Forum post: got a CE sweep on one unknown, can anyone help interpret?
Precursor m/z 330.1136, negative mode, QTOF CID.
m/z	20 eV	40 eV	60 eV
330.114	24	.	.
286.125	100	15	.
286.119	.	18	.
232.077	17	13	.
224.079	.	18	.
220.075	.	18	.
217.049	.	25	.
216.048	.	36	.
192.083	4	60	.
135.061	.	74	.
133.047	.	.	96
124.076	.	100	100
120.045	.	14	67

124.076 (C7H10NO-) becomes the base peak at high energy, while 286.125 (C17H17FNO2-) holds that role at low energy.
adduct: [M-H]-
fragments: 286.125 C17H17FNO2-; 217.049 C12H9O4-; 192.083 C11H11FNO-; 135.061 C9H8F-; 133.047 C9H6F-; 124.076 C7H10NO-; 120.045 C7H6NO-
formula: C18H18FNO4
smiles: Cc1oc(CN(C)C(=O)C2CC2c2ccc(F)cc2)cc1C(=O)O
